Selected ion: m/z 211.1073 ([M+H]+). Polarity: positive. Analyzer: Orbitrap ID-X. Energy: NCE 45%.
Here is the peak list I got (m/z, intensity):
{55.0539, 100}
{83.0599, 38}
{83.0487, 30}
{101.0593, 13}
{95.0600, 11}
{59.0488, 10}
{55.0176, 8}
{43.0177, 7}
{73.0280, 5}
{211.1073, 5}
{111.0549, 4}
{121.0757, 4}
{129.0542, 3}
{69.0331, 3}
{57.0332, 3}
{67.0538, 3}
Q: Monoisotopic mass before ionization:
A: 210.1004
Q: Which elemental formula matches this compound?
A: C10H14N2O3
Q: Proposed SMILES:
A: Cn1cc(C2OCCCC2C(=O)O)cn1
